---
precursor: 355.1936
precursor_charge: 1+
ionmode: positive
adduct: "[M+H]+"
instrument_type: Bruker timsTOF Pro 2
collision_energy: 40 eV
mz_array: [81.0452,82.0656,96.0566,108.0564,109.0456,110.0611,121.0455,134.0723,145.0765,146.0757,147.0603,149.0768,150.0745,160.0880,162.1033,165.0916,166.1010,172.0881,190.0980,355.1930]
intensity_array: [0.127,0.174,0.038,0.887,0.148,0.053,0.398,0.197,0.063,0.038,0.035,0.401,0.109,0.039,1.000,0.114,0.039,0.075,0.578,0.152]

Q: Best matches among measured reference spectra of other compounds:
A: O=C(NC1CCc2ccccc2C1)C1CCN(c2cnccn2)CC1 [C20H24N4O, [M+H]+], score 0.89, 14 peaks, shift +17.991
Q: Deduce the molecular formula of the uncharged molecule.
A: C20H23FN4O
Q: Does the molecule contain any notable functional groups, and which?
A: amide, benzene ring, piperidine, aryl fluoride
Q: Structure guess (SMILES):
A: O=C(NCC1(c2ccc(F)cc2)CC1)C1CCN(c2cnccn2)CC1
